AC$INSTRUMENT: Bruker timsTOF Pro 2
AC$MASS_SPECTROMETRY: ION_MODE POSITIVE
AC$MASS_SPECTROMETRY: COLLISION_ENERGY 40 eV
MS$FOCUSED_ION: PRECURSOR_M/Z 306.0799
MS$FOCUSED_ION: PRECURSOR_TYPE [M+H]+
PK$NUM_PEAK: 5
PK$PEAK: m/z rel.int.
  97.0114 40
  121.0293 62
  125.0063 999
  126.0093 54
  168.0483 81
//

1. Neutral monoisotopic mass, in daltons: 305.0722
2. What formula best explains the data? C15H15NO4S
3. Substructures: carboxylic acid; amide; benzene ring; thiophene
4. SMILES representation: Cc1ccc(C(=O)NCCOc2ccc(C(=O)O)cc2)s1
5. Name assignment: 4-{2-[(5-methylthiophen-2-yl)formamido]ethoxy}benzoic acid
